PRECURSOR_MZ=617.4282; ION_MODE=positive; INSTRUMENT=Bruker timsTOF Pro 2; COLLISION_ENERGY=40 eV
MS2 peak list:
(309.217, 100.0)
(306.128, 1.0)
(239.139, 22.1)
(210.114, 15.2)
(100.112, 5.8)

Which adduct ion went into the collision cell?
[2M+H]+
What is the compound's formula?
C17H28N2O3
Record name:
4-{3-hydroxy-8-azabicyclo[3.2.1]octane-8-carbonyl}-1-(pentan-3-yl)pyrrolidin-2-one
SMILES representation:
CCC(CC)N1CC(C(=O)N2C3CCC2CC(O)C3)CC1=O
